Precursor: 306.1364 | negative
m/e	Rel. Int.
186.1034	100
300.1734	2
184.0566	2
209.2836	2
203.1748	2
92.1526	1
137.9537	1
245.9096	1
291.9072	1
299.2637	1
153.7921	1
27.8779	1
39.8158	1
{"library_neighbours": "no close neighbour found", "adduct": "[M-H]-", "formula": "C17H17N5O", "fragments": "186.1034 C11H12N3-", "smiles": "CC(NC(=O)Nc1ccncc1)c1nc(-c2ccccc2)c[nH]1", "instrument": "Bruker timsTOF Pro 2", "collision_energy": "20 eV", "ccs": "187.7"}
